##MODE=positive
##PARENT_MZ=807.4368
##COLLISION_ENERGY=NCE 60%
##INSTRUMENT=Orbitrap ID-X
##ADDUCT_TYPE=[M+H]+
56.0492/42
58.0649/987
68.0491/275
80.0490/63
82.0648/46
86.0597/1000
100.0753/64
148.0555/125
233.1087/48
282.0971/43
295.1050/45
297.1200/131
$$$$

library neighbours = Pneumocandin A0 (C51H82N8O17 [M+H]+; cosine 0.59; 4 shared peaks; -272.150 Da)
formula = C42H56F2N8O6
fragments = 297.1200 C18H15F2N2+, 148.0555 C9H7FN+, 86.0597 C4H8NO+, 68.0491 C4H6N+, 58.0649 C3H8N+
groups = amide; alcohol; secondary amine; benzene ring; indole; pyrrolidine; aryl fluoride
name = Birinapant
smiles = CCC(NC(=O)C(C)NC)C(=O)N1CC(O)CC1Cc1c(-c2[nH]c3cc(F)ccc3c2CC2CC(O)CN2C(=O)C(CC)NC(=O)C(C)NC)[nH]c2cc(F)ccc12
